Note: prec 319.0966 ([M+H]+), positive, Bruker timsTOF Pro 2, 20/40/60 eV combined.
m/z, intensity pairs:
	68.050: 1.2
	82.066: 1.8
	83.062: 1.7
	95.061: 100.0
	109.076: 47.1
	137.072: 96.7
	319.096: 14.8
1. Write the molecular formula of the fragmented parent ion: C15H16ClN4O2+
2. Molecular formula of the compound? C15H15ClN4O2
3. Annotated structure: n1c(CCc2nc(-c3cccc(Cl)c3OC)no2)ccn1C
